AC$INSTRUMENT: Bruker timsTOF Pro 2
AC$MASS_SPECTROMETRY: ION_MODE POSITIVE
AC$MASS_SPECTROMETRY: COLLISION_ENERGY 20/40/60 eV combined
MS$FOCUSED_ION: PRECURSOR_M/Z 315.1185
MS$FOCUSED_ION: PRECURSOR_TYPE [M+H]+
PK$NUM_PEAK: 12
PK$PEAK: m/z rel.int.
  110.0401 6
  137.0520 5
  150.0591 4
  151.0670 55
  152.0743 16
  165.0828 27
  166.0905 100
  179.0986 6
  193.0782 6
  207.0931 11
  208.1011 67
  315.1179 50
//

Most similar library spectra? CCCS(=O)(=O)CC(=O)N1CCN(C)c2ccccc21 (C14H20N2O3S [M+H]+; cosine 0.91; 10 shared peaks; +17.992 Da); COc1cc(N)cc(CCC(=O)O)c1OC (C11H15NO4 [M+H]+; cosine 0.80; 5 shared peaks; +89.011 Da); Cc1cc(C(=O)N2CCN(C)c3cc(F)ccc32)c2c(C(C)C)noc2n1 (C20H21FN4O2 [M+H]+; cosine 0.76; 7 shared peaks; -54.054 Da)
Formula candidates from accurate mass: C11H20F2N2O4S (+0.1 ppm), C14H16F6O (+2.2 ppm), C14H19FN2O3S (+3.8 ppm), C8H20FN6O2PS (+7.0 ppm); 53 CHNOPSFCl formulas within 10 ppm
Formula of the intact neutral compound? C14H19FN2O3S
Precursor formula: C14H20FN2O3S+
Peak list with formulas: 207.0931 C11H12FN2O+; 193.0782 C10H10FN2O+; 179.0986 C10H12FN2+; 166.0905 C6H16NO2S+; 165.0828 C9H10FN2+; 152.0743 C5H14NO2S+; 151.0670 C8H8FN2+; 110.0401 C6H5FN+
Annotation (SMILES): CCCS(=O)(=O)CC(=O)N1CCN(C)c2cc(F)ccc21
